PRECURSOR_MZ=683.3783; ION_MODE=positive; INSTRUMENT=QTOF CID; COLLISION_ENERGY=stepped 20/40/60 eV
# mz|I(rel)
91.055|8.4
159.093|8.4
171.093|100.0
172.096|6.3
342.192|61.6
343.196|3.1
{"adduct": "[2M+H]+", "formula": "C18H23N5O2", "smiles": "CC1C(=O)NCCCN1C(=O)NCc1ccc(Cn2ccnc2)cc1", "name": "N-({4-[(1H-imidazol-1-yl)methyl]phenyl}methyl)-2-methyl-3-oxo-1,4-diazepane-1-carboxamide"}
